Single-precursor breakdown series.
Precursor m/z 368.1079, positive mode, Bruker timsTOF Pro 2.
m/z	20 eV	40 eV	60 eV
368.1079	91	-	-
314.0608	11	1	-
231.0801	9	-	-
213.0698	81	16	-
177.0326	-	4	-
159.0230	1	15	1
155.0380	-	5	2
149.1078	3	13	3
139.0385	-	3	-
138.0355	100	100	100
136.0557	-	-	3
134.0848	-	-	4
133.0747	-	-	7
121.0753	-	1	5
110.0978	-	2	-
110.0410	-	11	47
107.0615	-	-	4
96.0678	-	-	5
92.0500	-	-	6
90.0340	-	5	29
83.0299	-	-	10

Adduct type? [M+H]+. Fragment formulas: 314.0608 C12H13FN3O4S+; 149.1078 C9H13N2+; 138.0355 C7H5FNO+; 110.0410 C6H5FN+; 90.0340 C6H4N+. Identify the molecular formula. C16H18FN3O4S. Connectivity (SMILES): CCc1nc(S(=O)(=O)Nc2ccc(C(=O)O)cc2F)cn1CC1CC1.
